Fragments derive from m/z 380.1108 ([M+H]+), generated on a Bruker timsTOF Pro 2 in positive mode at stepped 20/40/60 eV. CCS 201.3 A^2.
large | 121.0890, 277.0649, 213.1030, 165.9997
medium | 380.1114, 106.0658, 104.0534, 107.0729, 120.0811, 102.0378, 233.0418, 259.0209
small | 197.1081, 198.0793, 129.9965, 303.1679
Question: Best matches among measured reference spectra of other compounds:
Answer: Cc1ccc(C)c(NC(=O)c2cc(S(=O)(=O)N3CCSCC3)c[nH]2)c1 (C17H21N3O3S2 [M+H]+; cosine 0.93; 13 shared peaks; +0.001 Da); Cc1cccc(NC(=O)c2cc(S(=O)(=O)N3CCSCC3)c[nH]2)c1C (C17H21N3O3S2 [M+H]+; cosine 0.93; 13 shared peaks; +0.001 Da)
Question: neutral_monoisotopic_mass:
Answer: 379.1024
Question: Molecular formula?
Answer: C17H21N3O3S2
Question: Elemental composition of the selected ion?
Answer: C17H22N3O3S2+
Question: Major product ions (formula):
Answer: 277.0649 C13H13N2O3S+, 213.1030 C13H13N2O+, 121.0890 C8H11N+
Question: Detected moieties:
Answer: amide, sulfonamide, thioether, benzene ring
Question: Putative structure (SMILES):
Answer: Cc1ccc(NC(=O)c2cc(S(=O)(=O)N3CCSCC3)c[nH]2)cc1C
